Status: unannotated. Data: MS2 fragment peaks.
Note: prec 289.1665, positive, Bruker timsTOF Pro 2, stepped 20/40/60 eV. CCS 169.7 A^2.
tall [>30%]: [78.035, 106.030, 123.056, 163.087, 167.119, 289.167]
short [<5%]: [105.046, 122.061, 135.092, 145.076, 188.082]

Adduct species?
[M+H]+
Exact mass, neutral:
288.1586
Precursor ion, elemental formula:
C15H21N4O2+
Peak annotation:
163.087 C9H11N2O+; 123.056 C6H7N2O+; 78.035 C5H4N+
State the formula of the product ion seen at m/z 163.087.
C9H11N2O+
Name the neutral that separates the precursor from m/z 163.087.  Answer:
C6H10N2O
Predicted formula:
C15H20N4O2
What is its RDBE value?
8
Please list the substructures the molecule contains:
amide; pyridine
SMILES:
CC(C)(C)c1nc(C(C)(C)NC(=O)c2ccccn2)no1
